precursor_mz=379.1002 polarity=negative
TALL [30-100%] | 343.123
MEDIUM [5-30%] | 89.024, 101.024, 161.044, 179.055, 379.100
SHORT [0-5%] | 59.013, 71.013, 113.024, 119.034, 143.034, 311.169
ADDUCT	[M+Cl]-
CANDIDATE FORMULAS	C12H23F2N2O5P (-1.4 ppm), C12H24O11 (-3.1 ppm), C15H27Cl2FO3 (-3.9 ppm), C15H25N2O3PS (-4.5 ppm); 35 CHNOPSFCl formulas within 5 ppm
FORMULA	C12H24O11
DIAGNOSTIC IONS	113.024 = hexuronic-acid or hexose ring fragment; 59.013 = acetate or sugar cross-ring ion
RDBE	1
GROUPS	alcohol, glycoside
SMILES	OCC(O)C(O)C(OC1OC(CO)C(O)C(O)C1O)C(O)CO
REPORTED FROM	Helianthus annuus
INSTRUMENT	Orbitrap ID-X
COLLISION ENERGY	NCE 20
